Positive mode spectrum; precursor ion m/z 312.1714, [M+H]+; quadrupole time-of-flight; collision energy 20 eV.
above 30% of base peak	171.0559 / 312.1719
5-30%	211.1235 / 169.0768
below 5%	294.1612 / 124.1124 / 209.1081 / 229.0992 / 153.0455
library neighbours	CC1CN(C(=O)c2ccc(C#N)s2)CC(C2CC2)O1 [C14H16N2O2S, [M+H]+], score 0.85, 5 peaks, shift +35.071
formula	C18H21N3O2
name	2-cyclopropyl-6-methyl-4-[2-(1H-pyrazol-4-yl)benzoyl]morpholine
smiles	CC1CN(C(=O)c2ccccc2-c2cn[nH]c2)CC(C2CC2)O1
